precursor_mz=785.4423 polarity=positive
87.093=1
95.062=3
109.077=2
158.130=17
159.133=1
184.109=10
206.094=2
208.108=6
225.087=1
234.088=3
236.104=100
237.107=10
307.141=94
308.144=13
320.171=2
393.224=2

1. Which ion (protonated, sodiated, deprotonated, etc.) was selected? [2M+H]+
2. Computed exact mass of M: 392.2172
3. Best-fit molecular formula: C18H28N6O4
4. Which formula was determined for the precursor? C36H57N12O8+
5. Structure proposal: CCN1C(=O)COC(C(=O)N(C)CC(=O)N2CCNCC2)C1c1cnn(C)c1
6. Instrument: Bruker timsTOF Pro 2
7. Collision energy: 60 eV
8. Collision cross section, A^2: 282.0
